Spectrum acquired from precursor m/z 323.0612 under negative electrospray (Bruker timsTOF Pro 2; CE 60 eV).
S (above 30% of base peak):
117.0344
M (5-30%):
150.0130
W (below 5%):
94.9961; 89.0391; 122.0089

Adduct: [M-H]-
Neutral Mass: 324.0681
Formula: C16H12N4O2S
Groups: amide, benzene ring, furan, thiophene
Smiles: O=C(NCc1nc(-c2cccs2)n[nH]1)c1cc2ccccc2o1
Name: N-{[3-(thiophen-2-yl)-1H-1,2,4-triazol-5-yl]methyl}-1-benzofuran-2-carboxamide
